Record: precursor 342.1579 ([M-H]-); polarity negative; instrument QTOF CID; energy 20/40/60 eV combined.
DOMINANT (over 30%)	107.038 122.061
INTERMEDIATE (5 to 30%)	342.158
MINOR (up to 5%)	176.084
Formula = C17H21N5O3
Fragments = 176.084 C9H10N3O-; 122.061 C7H8NO-
Groups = amide; lactam; methoxy; pyridine; pyrazole
Smiles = COc1cccc(CC(=O)NC2CC(=O)N(C)C2c2ccnn2C)n1
Name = 2-(6-methoxypyridin-2-yl)-N-[(2R,3R)-1-methyl-2-(1-methyl-1H-pyrazol-5-yl)-5-oxopyrrolidin-3-yl]acetamide
